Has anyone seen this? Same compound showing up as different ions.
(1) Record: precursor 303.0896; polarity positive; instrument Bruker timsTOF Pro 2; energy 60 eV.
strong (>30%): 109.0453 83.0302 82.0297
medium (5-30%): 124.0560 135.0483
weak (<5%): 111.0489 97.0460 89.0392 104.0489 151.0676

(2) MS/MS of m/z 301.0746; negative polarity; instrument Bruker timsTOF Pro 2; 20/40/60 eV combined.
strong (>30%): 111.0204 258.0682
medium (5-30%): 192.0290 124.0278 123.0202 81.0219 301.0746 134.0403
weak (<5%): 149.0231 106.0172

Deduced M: 302.0823 from 303.0896 as [M+H]+, 302.0819 from 301.0746 as [M-H]-.
1. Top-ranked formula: C14H11FN4O3
2. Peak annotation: from the [M+H]+ precursor, 109.0453 C7H6F+, 97.0460 C6H6F+
3. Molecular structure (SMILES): n1oc(Cn2ccc(=O)[nH]c2=O)nc1Cc1cccc(F)c1
